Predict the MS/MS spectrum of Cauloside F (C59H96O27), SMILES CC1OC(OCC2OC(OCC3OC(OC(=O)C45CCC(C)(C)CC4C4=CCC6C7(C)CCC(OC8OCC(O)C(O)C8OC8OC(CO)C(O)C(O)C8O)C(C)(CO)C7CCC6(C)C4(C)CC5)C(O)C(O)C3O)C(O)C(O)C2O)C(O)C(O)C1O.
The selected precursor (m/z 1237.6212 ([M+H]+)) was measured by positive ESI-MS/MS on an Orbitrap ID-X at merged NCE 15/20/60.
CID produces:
71.0488:25[C4H7O+] 85.0280:63[C4H5O2+] 129.0542:64[C6H9O3+] 145.0492:26[C6H9O4+] 147.0648:46[C6H11O4+] 273.0968:42[C12H17O7+] 279.1076:76[C11H19O8+] 295.1024:59[C11H19O9+] 309.1179:100[C12H21O9+] 409.3468:26 437.3415:77 455.3520:97
